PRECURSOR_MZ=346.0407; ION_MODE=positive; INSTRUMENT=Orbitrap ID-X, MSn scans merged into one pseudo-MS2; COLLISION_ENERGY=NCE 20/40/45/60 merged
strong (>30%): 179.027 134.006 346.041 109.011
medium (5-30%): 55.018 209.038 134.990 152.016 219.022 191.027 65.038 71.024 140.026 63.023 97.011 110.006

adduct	[M+H]+
formula	C16H12ClN3O2S
smiles	O=C(Cn1cnc(-c2cccs2)cc1=O)Nc1ccccc1Cl
